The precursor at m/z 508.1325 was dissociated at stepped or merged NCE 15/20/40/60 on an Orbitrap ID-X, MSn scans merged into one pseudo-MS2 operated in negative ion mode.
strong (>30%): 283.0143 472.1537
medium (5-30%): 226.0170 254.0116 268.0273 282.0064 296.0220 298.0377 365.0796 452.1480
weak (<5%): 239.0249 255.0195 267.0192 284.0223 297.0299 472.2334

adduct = [M+Cl]-
neutral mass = 473.1630
formula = C23H25ClFN5O3
fragments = 472.1537 C23H24ClFN5O3-; 452.1480 C23H23ClN5O3-; 365.0796 C19H14ClN4O2-; 282.0064 C14H5ClN3O2-
rdbe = 13
smiles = CNC(=O)CN1CCC(Oc2cc3c(Nc4cccc(Cl)c4F)ncnc3cc2OC)CC1
name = Sapitinib
